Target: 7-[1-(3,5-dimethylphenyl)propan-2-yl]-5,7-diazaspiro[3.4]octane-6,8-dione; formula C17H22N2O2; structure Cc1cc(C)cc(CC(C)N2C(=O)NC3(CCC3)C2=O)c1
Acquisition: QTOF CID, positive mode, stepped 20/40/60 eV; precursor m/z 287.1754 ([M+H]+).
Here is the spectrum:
large [above 30% of base peak]: 119.086 [C9H11+], 147.117 [C11H15+]
medium [5-30%]: 98.060 [C5H8NO+], 141.066 [C6H9N2O2+], 91.055 [C7H7+]
small [below 5%]: 117.070 [C9H9+], 105.070 [C8H9+], 241.133 [C15H17N2O+], 82.029 [C4H4NO+], 104.062 [C8H8+], 103.055 [C8H7+], 77.039 [C6H5+], 124.040 [C6H6NO2+]
